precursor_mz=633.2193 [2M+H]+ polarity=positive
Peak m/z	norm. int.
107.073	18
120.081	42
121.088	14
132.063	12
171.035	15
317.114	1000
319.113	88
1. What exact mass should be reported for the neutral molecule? 316.1057
2. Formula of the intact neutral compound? C14H18F2N2O2S
3. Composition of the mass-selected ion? C28H37F4N4O4S2+
4. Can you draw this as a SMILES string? CN(C)c1cccc(S(=O)(=O)N2CC3(CCC3(F)F)C2)c1
5. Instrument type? Bruker timsTOF Pro 2
6. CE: stepped 20/40/60 eV
7. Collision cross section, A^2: 240.5
